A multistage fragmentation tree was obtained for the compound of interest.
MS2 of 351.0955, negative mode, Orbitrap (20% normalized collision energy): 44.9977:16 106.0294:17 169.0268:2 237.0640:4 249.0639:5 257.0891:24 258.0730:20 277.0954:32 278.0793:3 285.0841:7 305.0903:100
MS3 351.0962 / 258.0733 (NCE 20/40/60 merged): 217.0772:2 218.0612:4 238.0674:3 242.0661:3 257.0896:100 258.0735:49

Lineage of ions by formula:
C17H14F3N2O3-, minus C2H4FNO2 gives C15H10F2NO-
{"adduct": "[M+HCOO]-", "formula": "C16H13F3N2O", "smiles": "N#CC1(CC(=O)NCC#Cc2ccc(C(F)(F)F)cc2)CC1", "name": "2-(1-cyanocyclopropyl)-N-{3-[4-(trifluoromethyl)phenyl]prop-2-yn-1-yl}acetamide"}
